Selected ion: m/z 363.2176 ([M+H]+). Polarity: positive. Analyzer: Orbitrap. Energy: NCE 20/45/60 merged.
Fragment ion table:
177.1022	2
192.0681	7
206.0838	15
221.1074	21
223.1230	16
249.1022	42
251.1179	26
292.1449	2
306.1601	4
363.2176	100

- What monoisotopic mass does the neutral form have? 362.2107
- Major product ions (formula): 251.1179 C16H15N2O+, 249.1022 C16H13N2O+, 221.1074 C15H13N2+
- Which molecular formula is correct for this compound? C22H26N4O
- Rings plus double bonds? 12
- Which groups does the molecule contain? amide, tertiary amine, benzene ring, pyridine, imidazole
- Output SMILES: CCc1ccc(-c2cn3cc(C(=O)N4CCCN(C)CC4)ccc3n2)cc1
- Identify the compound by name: 1-[2-(4-ETHYLPHENYL)IMIDAZO[1,2-A]PYRIDINE-6-CARBONYL]-4-METHYL-1,4-DIAZEPANE
